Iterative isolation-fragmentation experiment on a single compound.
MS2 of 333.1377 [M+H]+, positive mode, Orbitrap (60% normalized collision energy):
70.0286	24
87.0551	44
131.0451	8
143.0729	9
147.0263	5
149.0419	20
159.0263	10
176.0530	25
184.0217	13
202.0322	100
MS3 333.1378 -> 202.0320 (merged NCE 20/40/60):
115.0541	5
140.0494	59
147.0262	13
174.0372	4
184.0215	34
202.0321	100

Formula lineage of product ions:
C16H21N4O2S+ -(C5H13N3O)-> C11H8NOS+
- Formula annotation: C16H20N4O2S
- Give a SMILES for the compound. CN(C)C(CNC(=O)N1CCNC1=O)c1csc2ccccc12
- Substance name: N-[2-(1-benzothiophen-3-yl)-2-(dimethylamino)ethyl]-2-oxoimidazolidine-1-carboxamide
